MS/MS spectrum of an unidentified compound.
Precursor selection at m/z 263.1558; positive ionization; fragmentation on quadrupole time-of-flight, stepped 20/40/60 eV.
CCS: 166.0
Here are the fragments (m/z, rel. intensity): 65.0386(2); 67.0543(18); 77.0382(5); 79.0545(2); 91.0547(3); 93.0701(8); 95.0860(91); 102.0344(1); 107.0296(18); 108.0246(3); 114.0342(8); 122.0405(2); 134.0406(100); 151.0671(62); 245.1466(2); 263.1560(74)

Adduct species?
[M+H]+
Neutral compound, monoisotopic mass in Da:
262.1481
What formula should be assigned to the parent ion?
C15H20FN2O+
How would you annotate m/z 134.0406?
C8H5FN+
Hallmark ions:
91.0547 = benzyl/tropylium, 77.0382 = phenyl
Elemental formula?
C15H19FN2O
RDB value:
7
What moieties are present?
alcohol, secondary amine, nitrile, benzene ring, aryl fluoride
Putative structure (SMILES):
N#Cc1cc(CNC2CCCCC2CO)ccc1F
